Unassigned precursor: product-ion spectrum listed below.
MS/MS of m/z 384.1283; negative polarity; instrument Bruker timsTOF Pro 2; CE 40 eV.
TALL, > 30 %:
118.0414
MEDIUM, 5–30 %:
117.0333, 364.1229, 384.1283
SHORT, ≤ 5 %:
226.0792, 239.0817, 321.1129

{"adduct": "[M-H]-", "precursor_ion": "C19H16F2N5O2-", "fragments": "364.1229 C19H15FN5O2-; 118.0414 C6H4N3-", "neutral_losses": "FH (hydrogen fluoride) to 364.1229", "formula": "C19H17F2N5O2", "groups": "amide, lactam, benzene ring, pyridine, imidazole, aryl fluoride", "smiles": "O=C(NC1CCCN(Cc2ccc(F)cc2F)C1=O)c1ccc2nc[nH]c2n1"}
